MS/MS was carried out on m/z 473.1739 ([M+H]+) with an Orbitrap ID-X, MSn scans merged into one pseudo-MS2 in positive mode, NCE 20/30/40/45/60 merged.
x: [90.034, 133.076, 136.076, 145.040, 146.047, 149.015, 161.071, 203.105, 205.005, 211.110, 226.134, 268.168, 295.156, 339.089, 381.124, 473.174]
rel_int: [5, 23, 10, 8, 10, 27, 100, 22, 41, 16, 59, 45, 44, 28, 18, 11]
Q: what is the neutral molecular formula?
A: C27H25ClN4O2
Q: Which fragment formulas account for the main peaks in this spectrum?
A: 381.124 C21H20ClN3O2+, 339.089 C19H16ClN2O2+, 295.156 C17H19N4O+, 226.134 C14H16N3+, 211.110 C13H13N3+, 205.005 C11H6ClO2+, 149.015 C9H6Cl+, 133.076 C8H9N2+
Q: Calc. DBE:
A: 17
Q: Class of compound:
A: Benzene and substituted derivatives / Anilides
Q: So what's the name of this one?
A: MK2-IN-1
Q: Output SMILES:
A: O=C(c1ccc(-c2ccc(Cl)cc2)o1)N(Cc1ccccn1)c1ccc(N2CCNCC2)cc1
